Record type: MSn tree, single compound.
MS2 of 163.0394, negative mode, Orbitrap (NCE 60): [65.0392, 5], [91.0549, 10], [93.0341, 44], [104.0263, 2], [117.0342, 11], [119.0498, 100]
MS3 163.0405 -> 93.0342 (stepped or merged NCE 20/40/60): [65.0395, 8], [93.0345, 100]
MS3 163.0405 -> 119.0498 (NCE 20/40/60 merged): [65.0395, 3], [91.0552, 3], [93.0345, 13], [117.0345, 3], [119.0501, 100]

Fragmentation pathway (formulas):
C9H7O3- -(C3H2O2)-> C6H5O-
C9H7O3- -(CO2)-> C8H7O-
1. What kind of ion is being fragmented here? [M-H]-
2. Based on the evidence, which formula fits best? C9H8O3
3. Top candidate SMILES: O=C(O)C=Cc1ccc(O)cc1
4. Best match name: p-coumaric acid
5. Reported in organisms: Olea europaea, Vitis vinifera and 294 more
